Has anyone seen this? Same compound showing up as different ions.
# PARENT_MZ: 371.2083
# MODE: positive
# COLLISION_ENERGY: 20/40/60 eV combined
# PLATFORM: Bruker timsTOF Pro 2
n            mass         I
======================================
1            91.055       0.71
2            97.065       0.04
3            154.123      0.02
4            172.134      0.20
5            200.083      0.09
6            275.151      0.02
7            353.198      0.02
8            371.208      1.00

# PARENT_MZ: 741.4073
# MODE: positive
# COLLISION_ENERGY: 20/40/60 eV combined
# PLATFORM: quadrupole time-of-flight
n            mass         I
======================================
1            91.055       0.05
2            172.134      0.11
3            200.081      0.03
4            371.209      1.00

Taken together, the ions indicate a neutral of 370.2010 from 371.2083 as [M+H]+; 370.2000 from 741.4073 as [2M+H]+.
{"formula": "C20H26N4O3", "fragments": "from the [M+H]+ precursor, 200.083 C11H10N3O+; 172.134 C9H18NO2+; 97.065 C6H9O+; 91.055 C7H7+", "smiles": "c1(NC(=O)N2CC(C)OC3(CCOCC3)C2)cnn(Cc2ccccc2)c1"}
